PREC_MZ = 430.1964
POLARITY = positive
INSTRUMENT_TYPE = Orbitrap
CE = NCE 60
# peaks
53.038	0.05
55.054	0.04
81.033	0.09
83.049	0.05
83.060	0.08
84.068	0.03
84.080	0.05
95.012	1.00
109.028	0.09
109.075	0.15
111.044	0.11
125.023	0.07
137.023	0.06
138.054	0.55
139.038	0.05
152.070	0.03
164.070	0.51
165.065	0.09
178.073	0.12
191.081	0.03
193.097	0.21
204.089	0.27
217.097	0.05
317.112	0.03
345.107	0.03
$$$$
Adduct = [M+H]+
Fragments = 164.070 C9H10NO2+; 138.054 C7H8NO2+; 95.012 C5H3O2+
Formula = C22H27N3O6
Rdbe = 11
Groups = amide; tertiary amine; piperidine; piperazine; furan
Smiles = O=C(COc1coc(CN2CCN(C(=O)c3ccco3)CC2)cc1=O)N1CCCCC1
